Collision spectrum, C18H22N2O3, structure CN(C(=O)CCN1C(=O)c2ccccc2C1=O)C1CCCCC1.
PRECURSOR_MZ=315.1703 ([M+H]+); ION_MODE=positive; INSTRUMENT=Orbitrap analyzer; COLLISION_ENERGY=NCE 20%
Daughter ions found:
Mass|RA|label
59.0487|0.04|C3H7O+
114.1275|0.22|C7H16N+
160.0393|0.14|C9H6NO2+
202.0498|1.00|C11H8NO3+
215.0816|0.03|C12H11N2O2+
233.0922|0.37|C12H13N2O3+
257.1288|0.16|C15H17N2O2+
315.1706|0.64|C18H23N2O3+
